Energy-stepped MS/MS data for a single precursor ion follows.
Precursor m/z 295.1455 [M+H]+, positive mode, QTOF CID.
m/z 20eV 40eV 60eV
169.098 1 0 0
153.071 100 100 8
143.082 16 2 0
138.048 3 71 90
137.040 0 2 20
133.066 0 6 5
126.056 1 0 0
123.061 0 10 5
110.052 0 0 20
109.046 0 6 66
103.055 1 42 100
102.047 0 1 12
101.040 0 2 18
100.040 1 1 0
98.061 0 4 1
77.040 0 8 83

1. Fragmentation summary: 153.071 C9H10FO+, 143.082 C6H11N2O2+, 138.048 C8H7FO+, 137.040 C8H6FO+, 123.061 C8H8F+, 109.046 C7H6F+
2. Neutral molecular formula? C15H19FN2O3
3. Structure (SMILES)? c1(OC)ccc(F)cc1C(C)NC(=O)C1CC(=O)N(C)C1
